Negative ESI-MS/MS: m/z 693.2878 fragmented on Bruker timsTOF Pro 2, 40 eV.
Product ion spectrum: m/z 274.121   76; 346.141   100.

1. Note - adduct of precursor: [2M-H]-
2. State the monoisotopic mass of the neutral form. 347.1481
3. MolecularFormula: C17H21N3O5
4. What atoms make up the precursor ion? C34H41N6O10-
5. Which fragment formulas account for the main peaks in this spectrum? 346.141 C17H20N3O5-; 274.121 C14H16N3O3-
6. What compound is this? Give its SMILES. Cn1c(=O)[nH]c2ccc(C(=O)N(CCC(=O)O)CC3CCCO3)cc21
